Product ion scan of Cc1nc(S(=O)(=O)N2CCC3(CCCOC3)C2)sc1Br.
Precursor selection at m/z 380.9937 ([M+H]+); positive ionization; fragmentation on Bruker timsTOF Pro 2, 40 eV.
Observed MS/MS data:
ion at 79.053, 17 C6H7+
ion at 81.068, 11 C6H9+
ion at 82.066, 18 C5H8N+
ion at 84.080, 12 C5H10N+
ion at 95.990, 9 C4H2NS+
ion at 96.081, 100 C6H10N+
ion at 141.115, 19 C8H15NO+
ion at 153.913, 10
ion at 239.877, 33 C4H3BrNO2S2+
ion at 268.906, 23 C5H6BrN2O2S2+
CCS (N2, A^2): 168.6
